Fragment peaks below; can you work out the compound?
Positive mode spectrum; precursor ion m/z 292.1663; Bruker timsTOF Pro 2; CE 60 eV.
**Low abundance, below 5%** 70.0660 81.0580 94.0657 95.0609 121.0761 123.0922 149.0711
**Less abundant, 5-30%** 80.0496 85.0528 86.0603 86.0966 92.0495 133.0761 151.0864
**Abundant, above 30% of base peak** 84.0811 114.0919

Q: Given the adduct [M+H]+, what is the neutral mass? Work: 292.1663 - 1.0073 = 291.1590 Da.
Accurate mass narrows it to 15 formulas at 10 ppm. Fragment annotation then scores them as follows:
C8H21N9OS +0.2 ppm, 95%
C15H21N3O3 +2.5 ppm, 100%
C13H18FN7 -6.0 ppm, 96%
C9H22N7O2P +6.1 ppm, 97%
C8H18FN9O2 +7.8 ppm, 95%
Going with C15H21N3O3 here - most fragments fit it, +2.5 ppm off, RDBE 7.
Taking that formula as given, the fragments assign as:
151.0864 C8H11N2O+, loss of C7H11NO2
114.0919 C6H12NO+, loss of C9H10N2O2
92.0495 C6H6N+, loss of C9H16N2O3
86.0966 C5H12N+, loss of C10H10N2O3
84.0811 C5H10N+, loss of C10H12N2O3
We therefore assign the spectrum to CCN1CCOC(C(=O)N2CCOc3nc(C)ccc32)C1, a compound of formula C15H21N3O3.
